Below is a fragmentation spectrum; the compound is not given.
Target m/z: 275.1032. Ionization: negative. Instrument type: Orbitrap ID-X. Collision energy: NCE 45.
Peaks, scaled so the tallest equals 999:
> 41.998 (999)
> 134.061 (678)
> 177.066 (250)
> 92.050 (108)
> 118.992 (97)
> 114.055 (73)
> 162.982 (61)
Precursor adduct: [M-H]-. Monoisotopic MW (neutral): 276.1110. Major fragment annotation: 177.066 C9H9N2O2-; 134.061 C8H8NO-; 114.055 C5H8NO2-; 92.050 C6H6N-; 41.998 CNO-. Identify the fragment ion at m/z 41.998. CNO-. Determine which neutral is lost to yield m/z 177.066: C5H6O2. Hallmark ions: 41.998 = cyanate. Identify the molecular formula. C14H16N2O4. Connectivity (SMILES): CC(=O)Nc1ccc(C(=O)NCC2(C(=O)O)CC2)cc1.
